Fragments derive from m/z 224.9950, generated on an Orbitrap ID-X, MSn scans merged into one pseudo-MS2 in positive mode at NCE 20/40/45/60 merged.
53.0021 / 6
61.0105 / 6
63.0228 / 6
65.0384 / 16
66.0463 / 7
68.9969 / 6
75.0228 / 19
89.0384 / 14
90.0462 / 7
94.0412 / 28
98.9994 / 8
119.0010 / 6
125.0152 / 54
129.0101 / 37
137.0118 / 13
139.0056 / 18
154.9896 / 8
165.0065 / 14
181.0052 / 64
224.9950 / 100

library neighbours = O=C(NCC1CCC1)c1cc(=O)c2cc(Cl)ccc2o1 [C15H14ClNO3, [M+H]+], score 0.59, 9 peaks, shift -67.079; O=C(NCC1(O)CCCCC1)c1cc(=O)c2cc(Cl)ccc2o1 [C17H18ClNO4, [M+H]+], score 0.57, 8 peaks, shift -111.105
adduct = [M+H]+
candidate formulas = C10H5ClO4 (+0.4 ppm), C9H5FN2S2 (-0.4 ppm), C8H7ClF2OS (+1.4 ppm), C5H2F2N2O6 (-1.6 ppm), C6H3F3N2O2S (+4.4 ppm); 12 CHNOPSFCl formulas within 5 ppm
formula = C10H5ClO4
fragments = 181.0052 C9H6ClO2+, 125.0152 C7H6Cl+
neutral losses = CO2 (carbon dioxide) to 181.0052
diagnostic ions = 125.0152 = chlorobenzyl
rdbe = 8
smiles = O=C(O)c1cc(=O)c2ccc(Cl)cc2o1
name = 7-chloro-4-oxo-4H-chromene-2-carboxylic acid
